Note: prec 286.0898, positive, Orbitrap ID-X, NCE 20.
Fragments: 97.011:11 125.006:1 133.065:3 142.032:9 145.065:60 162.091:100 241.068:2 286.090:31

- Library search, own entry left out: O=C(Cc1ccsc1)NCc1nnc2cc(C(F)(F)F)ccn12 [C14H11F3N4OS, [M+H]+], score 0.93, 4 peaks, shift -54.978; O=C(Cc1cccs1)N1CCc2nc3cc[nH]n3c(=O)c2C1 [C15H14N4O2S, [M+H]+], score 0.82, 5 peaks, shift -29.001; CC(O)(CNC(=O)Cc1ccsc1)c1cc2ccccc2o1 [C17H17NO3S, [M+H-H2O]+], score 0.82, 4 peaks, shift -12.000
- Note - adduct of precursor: [M+H-H2O]+
- Give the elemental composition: C16H17NO3S
- Substructures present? amide; alcohol; benzene ring; thiophene
- What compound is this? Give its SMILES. O=C(Cc1cccs1)NCC1(O)CCOc2ccccc21
